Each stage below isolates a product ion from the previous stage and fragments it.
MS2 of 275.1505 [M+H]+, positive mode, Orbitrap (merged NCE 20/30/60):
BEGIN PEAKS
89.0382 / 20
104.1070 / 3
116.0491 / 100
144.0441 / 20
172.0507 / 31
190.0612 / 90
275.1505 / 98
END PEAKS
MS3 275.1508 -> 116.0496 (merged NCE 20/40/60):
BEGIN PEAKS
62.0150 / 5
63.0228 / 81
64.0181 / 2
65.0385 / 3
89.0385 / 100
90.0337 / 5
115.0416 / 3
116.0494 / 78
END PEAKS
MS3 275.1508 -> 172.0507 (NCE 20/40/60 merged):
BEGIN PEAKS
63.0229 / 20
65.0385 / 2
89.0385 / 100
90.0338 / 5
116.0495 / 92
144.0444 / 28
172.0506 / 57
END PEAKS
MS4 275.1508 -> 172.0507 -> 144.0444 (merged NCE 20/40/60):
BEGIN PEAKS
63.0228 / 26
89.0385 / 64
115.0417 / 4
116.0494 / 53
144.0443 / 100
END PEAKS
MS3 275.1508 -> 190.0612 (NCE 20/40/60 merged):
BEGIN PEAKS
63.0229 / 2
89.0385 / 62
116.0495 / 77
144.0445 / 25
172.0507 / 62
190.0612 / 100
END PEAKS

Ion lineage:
C14H19N4O2+ -(C5H13NO)-> C9H6N3O+ -(N2)-> C9H6NO+
{"formula": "C14H18N4O2", "smiles": "C(O)C(NC(=O)c1cc(-c2ccncc2)n[nH]1)C(C)C"}
